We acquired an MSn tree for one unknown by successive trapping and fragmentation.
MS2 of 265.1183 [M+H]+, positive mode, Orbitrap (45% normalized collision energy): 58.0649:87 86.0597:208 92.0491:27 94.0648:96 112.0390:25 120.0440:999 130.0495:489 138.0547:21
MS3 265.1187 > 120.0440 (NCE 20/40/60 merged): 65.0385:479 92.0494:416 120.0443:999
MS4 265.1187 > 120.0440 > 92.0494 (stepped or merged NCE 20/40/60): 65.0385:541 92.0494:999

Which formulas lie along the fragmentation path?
C13H17N2O4+ -(C6H11NO3)-> C7H6NO+ -(CO)-> C6H6N+
1. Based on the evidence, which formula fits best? C13H16N2O4
2. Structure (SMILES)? O=C(O)CC1COCCN1C(=O)Cc1ccncc1
